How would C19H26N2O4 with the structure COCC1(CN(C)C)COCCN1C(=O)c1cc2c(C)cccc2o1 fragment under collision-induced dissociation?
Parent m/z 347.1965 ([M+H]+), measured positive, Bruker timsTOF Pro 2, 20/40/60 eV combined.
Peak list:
- S (>30%): 159.045 [C10H7O2+] 302.139 [C17H20NO4+]
- M (5-30%): 103.055 [C8H7+] 347.197 [C19H27N2O4+]
- W (<5%): 77.039 [C6H5+] 145.065 315.170 [C18H23N2O3+]
